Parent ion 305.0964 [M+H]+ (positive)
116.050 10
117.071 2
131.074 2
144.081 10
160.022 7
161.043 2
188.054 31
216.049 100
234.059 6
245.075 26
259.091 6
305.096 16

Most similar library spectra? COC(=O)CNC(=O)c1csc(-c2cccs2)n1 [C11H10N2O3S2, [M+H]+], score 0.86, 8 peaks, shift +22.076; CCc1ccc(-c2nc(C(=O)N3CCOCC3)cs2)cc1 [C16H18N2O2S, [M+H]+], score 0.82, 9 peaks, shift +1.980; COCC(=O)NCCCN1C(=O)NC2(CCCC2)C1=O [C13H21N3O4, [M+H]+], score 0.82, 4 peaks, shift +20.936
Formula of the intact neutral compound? C15H16N2O3S
Main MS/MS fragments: 259.091 C14H15N2OS+, 245.075 C13H13N2OS+, 216.049 C12H10NOS+, 188.054 C11H10NS+, 160.022 C9H6NS+
2D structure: CCc1ccc(-c2nc(C(=O)NCC(=O)OC)cs2)cc1
MS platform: Bruker timsTOF Pro 2
Energy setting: 20/40/60 eV combined
Collision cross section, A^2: 174.2
